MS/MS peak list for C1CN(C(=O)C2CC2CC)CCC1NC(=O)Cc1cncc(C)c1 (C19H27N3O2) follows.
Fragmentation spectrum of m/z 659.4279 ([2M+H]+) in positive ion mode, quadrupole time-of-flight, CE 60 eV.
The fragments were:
mz|abundance|Ion
69.070|6|C5H9+
134.061|8|C8H8NO+
234.161|100|C13H20N3O+
235.169|2|
330.216|27|C19H28N3O2+
